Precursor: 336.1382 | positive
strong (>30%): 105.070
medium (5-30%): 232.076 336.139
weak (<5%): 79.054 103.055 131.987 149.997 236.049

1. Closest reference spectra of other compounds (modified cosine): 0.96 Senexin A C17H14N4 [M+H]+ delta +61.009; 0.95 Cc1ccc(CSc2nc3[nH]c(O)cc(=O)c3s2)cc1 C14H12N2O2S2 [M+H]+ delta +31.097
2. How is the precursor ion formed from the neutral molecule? [M+H]+
3. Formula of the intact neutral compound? C16H21N3O3S
4. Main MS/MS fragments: 105.070 C8H9+
5. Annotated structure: O=S(=O)(CC1CCCC1)c1nnc(O)n1CCc1ccccc1
6. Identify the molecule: 5-cyclopentylmethanesulfonyl-4-(2-phenylethyl)-4H-1,2,4-triazol-3-ol
7. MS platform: Bruker timsTOF Pro 2
8. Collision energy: 20 eV
9. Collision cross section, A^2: 176.7
